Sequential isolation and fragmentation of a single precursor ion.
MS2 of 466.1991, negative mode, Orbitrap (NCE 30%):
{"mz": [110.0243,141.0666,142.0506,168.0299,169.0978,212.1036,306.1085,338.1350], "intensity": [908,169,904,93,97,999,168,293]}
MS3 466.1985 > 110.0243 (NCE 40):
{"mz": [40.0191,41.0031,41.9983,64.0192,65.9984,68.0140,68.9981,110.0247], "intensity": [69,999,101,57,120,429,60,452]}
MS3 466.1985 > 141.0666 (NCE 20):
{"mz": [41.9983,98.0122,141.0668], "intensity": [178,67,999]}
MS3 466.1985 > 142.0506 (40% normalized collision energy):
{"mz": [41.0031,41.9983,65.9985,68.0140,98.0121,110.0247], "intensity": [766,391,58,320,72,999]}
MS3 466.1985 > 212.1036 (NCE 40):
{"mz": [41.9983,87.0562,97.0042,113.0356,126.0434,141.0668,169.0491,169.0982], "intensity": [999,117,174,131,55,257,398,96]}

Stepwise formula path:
C22H29FN3O7- -(C17H25FN2O5)-> C5H4NO2-
C22H29FN3O7- -(C16H20FNO5)-> C6H9N2O2-
C22H29FN3O7- -(C16H21FN2O4)-> C6H8NO3-
C22H29FN3O7- -(C13H15FO4)-> C9H14N3O3-
{"adduct": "[M-H]-", "formula": "C22H30FN3O7", "smiles": "C(C)(NC(=O)C(NC(=O)OCc1ccccc1)C(C)C)C(=O)NC(CC(=O)OC)C(=O)CF"}
